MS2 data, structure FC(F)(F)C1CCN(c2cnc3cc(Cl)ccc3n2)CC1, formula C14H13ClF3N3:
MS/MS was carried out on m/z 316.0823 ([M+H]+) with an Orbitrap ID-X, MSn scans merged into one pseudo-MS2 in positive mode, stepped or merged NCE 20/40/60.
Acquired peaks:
-----
97.045 : 4
100.018 : 12
138.010 : 3
139.006 : 3
152.013 : 3
152.068 : 3
163.006 : 18
164.001 : 8
165.021 : 18
179.024 : 4
180.032 : 8
192.032 : 6
204.032 : 3
276.070 : 2
286.035 : 3
314.067 : 12
316.082 : 100
-----
